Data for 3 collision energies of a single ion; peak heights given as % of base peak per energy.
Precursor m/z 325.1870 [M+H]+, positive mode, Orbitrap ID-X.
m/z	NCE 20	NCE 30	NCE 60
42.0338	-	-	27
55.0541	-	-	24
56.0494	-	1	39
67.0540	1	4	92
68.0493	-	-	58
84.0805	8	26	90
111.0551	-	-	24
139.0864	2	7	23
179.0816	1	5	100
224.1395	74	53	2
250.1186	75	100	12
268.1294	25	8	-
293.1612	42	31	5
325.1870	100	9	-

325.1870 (C15H25N4O4+) dominates at low energy and 179.0816 (C9H11N2O2+) at high energy.
{"fragments": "293.1612 C14H21N4O3+; 268.1294 C12H18N3O4+; 250.1186 C12H16N3O3+; 224.1395 C11H18N3O2+; 179.0816 C9H11N2O2+; 139.0864 C7H11N2O+; 111.0551 C5H7N2O+; 84.0805 C5H10N+", "formula": "C15H24N4O4", "name": "4-(3-cyclopropyl-2,4-dioxoimidazolidin-1-yl)-N-(2-methoxyethyl)piperidine-1-carboxamide", "smiles": "COCCNC(=O)N1CCC(N2CC(=O)N(C3CC3)C2=O)CC1"}
